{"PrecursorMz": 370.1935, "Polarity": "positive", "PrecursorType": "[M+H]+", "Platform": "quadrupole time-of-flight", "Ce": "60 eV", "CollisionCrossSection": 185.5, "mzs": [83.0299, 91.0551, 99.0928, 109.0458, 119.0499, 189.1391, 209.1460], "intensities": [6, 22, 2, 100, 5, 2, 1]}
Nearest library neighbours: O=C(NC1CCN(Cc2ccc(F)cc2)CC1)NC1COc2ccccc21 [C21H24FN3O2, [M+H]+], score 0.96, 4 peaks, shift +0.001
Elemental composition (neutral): C21H24FN3O2
Identify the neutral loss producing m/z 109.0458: C14H19N3O2
SMILES: O=C(NC1COc2ccccc21)N1CCCN(Cc2ccc(F)cc2)CC1
